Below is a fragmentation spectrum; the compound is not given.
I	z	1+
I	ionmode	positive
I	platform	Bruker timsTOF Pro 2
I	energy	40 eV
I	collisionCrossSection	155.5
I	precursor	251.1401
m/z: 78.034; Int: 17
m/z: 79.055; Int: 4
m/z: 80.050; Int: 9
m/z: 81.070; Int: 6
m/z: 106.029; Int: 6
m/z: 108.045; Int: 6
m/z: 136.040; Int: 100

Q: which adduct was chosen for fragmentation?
[M+H]+
Which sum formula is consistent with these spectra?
C13H18N2O3
Top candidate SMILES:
COc1ncccc1C(=O)NC1CCC(CO)C1
